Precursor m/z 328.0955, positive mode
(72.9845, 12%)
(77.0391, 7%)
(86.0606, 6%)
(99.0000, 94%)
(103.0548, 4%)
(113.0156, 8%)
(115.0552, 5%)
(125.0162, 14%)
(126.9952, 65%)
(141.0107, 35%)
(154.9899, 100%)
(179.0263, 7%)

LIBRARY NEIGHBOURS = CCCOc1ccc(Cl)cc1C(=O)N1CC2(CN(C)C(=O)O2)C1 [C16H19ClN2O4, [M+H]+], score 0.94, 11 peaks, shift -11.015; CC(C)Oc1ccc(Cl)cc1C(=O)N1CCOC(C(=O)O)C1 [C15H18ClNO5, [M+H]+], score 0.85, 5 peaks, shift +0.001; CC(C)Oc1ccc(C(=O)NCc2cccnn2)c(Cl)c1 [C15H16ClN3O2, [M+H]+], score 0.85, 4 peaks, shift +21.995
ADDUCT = [M+H]+
CANDIDATE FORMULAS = C14H18FN3OS2 (+2.1 ppm), C15H18ClNO5 (+2.7 ppm), C10H15F6NO4 (-7.0 ppm), C15H19FNO2PS (+7.4 ppm); 65 CHNOPSFCl formulas within 10 ppm
FORMULA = C15H18ClNO5
SMILES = CCCOc1ccc(Cl)cc1C(=O)N1CCOC(C(=O)O)C1
INSTRUMENT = Bruker timsTOF Pro 2
COLLISION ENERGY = 60 eV
CCS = 171.0
